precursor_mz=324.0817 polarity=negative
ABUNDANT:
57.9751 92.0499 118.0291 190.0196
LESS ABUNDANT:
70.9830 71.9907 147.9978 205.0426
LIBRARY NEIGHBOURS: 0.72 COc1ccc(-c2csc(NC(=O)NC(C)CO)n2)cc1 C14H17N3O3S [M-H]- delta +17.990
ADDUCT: [M-H]-
FORMULA: C17H15N3O2S
SMILES: COc1ccc(-c2csc(NC(=O)Nc3ccccc3)n2)cc1
NAME: 1-(4-(4-methoxyphenyl)thiazol-2-yl)-3-phenylurea
INSTRUMENT: Orbitrap ID-X
COLLISION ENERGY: NCE 60
